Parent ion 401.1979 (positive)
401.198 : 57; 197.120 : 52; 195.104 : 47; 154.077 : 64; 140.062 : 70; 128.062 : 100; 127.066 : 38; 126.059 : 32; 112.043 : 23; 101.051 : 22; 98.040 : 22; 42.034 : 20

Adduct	[M+H]+
Candidate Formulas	C21H25FN4O3 (-1.1 ppm), C24H24N4O2 (+1.7 ppm), C16H28N6O4S (+3.4 ppm); 47 CHNOPSFCl formulas within 5 ppm
Formula	C21H25FN4O3
Precursor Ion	C21H26FN4O3+
Fragments	197.120 C9H14FN4+, 195.104 C9H12FN4+, 154.077 C7H9FN3+, 140.062 C6H7FN3+, 128.062 C5H7FN3+
Groups	amide, benzene ring, piperazine, pyrimidine, aryl fluoride
Smiles	Cc1ncnc(N2CCN(C(=O)COc3cccc4c3OC(C)(C)C4)CC2)c1F
Instrument	Orbitrap ID-X, MSn scans merged into one pseudo-MS2
Collision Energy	merged NCE 15/20/40/45/60
